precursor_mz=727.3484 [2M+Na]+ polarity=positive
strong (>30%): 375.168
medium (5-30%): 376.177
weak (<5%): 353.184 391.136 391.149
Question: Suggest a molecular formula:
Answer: C21H24N2O3
Question: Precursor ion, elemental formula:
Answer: C42H48N4NaO6+
Question: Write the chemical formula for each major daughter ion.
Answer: 375.168 C21H24N2NaO3+
Question: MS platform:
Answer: Bruker timsTOF Pro 2
Question: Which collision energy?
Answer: 40 eV
Question: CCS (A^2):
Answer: 275.5
